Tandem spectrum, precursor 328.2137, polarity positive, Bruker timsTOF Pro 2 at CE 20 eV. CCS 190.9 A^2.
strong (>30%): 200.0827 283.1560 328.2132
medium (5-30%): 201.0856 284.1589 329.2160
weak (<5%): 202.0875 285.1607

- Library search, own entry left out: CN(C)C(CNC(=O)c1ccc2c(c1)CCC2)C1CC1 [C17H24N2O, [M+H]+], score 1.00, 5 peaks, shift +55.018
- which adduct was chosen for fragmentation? [M+H]+
- What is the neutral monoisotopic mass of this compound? 327.2059
- From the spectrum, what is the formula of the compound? C18H25N5O
- Which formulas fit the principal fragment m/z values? 283.1560 C16H19N4O+; 200.0827 C11H10N3O+
- SMILES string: Cc1cc(C)n(-c2ccc(C(=O)NCC(C3CC3)N(C)C)cn2)n1
